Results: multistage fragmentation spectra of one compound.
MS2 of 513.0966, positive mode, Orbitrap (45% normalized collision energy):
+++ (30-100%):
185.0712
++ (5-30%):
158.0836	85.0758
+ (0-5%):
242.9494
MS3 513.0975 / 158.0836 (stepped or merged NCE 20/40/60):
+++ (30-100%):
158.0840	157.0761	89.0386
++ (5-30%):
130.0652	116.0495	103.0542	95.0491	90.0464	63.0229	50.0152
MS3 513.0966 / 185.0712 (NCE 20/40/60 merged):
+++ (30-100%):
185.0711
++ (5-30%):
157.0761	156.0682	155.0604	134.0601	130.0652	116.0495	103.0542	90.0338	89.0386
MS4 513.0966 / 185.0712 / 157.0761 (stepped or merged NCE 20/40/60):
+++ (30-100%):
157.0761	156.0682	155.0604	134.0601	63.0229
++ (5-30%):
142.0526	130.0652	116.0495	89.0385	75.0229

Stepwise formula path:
C22H21ClF3N4O3S+, minus C12H11ClF3N2O3S gives C10H10N2+
C22H21ClF3N4O3S+, minus C11H12ClF3N2O2S gives C11H9N2O+, minus CO gives C10H9N2+
Question: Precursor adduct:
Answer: [M+H]+
Question: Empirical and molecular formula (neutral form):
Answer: C22H20ClF3N4O3S
Question: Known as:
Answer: Smurf1-IN-A01
Question: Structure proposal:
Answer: Cc1ccnn1-c1ccc(C(=O)N2CCN(S(=O)(=O)c3ccc(Cl)c(C(F)(F)F)c3)CC2)cc1
